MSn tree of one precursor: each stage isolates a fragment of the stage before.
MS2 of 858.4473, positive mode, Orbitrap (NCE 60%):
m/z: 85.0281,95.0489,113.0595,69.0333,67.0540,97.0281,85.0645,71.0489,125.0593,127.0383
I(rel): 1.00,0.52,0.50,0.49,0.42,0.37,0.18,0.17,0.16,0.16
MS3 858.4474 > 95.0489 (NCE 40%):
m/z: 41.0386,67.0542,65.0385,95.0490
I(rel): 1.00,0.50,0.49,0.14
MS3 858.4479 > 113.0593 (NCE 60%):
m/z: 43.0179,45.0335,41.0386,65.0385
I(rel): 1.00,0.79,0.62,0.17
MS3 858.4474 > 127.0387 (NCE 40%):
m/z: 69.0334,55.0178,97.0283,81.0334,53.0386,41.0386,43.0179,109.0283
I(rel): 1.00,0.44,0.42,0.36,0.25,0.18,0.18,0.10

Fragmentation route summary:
C42H68NO17+ -(C36H61NO16)-> C6H7O+
C42H68NO17+ -(C36H59NO15)-> C6H9O2+
C42H68NO17+ -(C36H61NO14)-> C6H7O3+
- Determine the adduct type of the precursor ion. [M+NH4]+
- Formula: C42H64O17
- Identify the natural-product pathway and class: Terpenoids / Steroids
- What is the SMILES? COC1CC(OC2CCC3(C)C(CCC45CCC(C6=CC(=O)OC6)C(C)(CCC43)C5=O)C2)OC(C)C1OC1OC(COC2OC(CO)C(O)C(O)C2O)C(O)C(O)C1O
